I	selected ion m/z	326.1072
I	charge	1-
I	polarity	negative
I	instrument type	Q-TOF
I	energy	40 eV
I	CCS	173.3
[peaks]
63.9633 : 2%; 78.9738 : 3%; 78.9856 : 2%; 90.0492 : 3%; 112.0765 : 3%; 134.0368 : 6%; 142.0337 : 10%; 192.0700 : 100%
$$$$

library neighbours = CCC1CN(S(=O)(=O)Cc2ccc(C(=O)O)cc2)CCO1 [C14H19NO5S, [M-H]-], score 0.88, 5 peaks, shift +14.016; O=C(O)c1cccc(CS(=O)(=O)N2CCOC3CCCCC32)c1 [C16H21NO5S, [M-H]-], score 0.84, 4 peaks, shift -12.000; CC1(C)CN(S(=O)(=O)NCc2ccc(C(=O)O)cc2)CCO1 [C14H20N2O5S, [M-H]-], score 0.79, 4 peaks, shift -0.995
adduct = [M-H]-
neutral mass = 327.1140
formula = C15H21NO5S
rdbe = 6
groups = carboxylic acid, methoxy, sulfonamide, benzene ring
smiles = O=S(=O)(Cc1cccc(C(=O)O)c1)NC1CCCCC1OC
